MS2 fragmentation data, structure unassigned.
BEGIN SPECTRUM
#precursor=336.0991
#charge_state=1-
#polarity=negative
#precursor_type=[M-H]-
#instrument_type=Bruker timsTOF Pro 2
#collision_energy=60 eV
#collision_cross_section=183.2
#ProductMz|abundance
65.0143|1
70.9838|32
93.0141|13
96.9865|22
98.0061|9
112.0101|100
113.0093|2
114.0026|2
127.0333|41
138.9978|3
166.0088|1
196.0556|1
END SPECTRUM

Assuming [M-H]-, what neutral mass results? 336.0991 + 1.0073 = 337.1064 Da.
72 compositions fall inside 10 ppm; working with C16H17F2N3OS (+1.0 ppm; RDBE 9).
MS2 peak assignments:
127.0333 C5H7N2S-, loss of C11H9F2NO
112.0101 C4H4N2S-, loss of C12H12F2NO
98.0061 C4H4NS-, loss of C12H12F2N2O
93.0141 C6H2F-, loss of C10H14FN3OS
Substructures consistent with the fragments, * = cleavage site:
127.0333 *c1c(C)nsc1NC
98.0061 *c1snc(C)c1*
With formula C16H17F2N3OS, the structure that explains the spectrum is CNc1snc(C)c1C(=O)NC1CC(c2ccc(F)cc2F)C1.
